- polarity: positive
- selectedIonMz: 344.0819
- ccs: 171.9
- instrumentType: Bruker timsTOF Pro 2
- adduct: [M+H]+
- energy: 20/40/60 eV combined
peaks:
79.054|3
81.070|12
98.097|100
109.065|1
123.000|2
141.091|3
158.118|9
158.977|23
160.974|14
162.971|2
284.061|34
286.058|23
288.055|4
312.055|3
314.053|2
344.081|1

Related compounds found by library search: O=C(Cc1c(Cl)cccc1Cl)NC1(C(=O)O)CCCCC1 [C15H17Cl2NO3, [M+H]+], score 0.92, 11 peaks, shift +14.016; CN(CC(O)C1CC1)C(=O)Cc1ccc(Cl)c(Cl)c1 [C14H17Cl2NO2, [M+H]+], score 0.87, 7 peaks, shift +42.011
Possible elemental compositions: C10H16F2N3O6P (+0.4 ppm), C16H19Cl2NO3 (+1.2 ppm), C8H16ClFN7O3P (+6.2 ppm); 95 CHNOPSFCl formulas within 10 ppm
Which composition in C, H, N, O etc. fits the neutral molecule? C16H19Cl2NO3
Please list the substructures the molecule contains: ester; amide; methoxy; benzene ring; aryl chloride
Deduced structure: C(=O)(OC)C1(NC(=O)Cc2ccc(Cl)c(Cl)c2)CCCCC1
